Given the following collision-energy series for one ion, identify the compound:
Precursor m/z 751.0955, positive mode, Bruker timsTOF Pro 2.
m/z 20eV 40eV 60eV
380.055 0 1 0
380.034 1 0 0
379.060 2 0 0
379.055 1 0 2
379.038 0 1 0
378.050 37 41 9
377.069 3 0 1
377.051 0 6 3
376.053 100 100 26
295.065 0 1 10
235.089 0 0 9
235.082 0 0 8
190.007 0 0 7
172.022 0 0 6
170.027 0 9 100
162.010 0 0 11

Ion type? [2M+H]+. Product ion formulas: 170.027 C7H8NO2S+. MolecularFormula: C17H14ClN3O3S. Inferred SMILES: NS(=O)(=O)c1cccc(CNC(=O)c2cc(Cl)c3ccccc3n2)c1. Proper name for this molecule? 4-chloro-N-[(3-sulfamoylphenyl)methyl]quinoline-2-carboxamide.
